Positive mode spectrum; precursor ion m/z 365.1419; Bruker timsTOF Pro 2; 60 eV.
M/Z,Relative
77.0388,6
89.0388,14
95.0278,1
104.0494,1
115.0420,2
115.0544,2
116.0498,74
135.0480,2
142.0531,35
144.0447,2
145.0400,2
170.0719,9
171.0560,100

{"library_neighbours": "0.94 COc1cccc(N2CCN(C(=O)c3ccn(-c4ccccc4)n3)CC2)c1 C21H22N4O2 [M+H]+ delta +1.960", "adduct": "[M+H]+", "candidate_formulas": "C13H23F3O8 (+0.3 ppm), C18H22FN2O3P (-1.6 ppm), C20H17FN4O2 (+2.9 ppm), C11H23ClF2N4O5 (+5.8 ppm), C19H25ClN2OS (-8.2 ppm); 101 CHNOPSFCl formulas within 10 ppm", "formula": "C20H17FN4O2", "smiles": "O=C(c1ccn(-c2ccccc2)n1)N1CCN(c2cccc(F)c2)C(=O)C1"}
